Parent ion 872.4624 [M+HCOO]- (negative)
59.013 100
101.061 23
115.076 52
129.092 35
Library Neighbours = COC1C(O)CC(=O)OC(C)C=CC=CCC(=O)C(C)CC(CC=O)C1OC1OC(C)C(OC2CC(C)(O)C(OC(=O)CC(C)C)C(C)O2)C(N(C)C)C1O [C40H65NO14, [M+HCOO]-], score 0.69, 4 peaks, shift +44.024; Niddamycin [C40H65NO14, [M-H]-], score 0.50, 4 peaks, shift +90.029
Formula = C42H69NO15
Fragments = 129.092 C7H13O2-, 115.076 C6H11O2-, 101.061 C5H9O2-, 59.013 C2H3O2-
Class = Organic oxygen compounds > Organooxygen compounds > Carbohydrates and carbohydrate conjugates
Groups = ester; lactone; aldehyde; alcohol; methoxy; tertiary amine
Name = josamycin
Smiles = COC1C(OC(C)=O)CC(=O)OC(C)CC=CC=CC(O)C(C)CC(CC=O)C1OC1OC(C)C(OC2CC(C)(O)C(OC(=O)CC(C)C)C(C)O2)C(N(C)C)C1O
Instrument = Orbitrap ID-X
Collision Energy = 60% (normalized)
